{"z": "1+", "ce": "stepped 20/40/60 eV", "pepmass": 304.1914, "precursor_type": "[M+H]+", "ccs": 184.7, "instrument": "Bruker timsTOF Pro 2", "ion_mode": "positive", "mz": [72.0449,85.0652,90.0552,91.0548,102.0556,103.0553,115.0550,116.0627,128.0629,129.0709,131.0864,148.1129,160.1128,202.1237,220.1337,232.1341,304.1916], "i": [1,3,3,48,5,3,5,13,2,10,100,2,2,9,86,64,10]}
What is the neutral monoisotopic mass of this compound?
303.1834
Precursor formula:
C18H26NO3+
Annotated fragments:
232.1341 C14H18NO2+, 220.1337 C13H18NO2+, 131.0864 C10H11+
Give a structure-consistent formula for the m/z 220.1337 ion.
C13H18NO2+
Loss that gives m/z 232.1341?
C4H8O
Any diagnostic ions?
91.0548 = benzyl/tropylium
Identify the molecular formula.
C18H25NO3
RDBE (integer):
7
Functional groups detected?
amide, benzene ring
Structure, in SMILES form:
O=C(CCOC1CCOCC1)NC1CC(c2ccccc2)C1
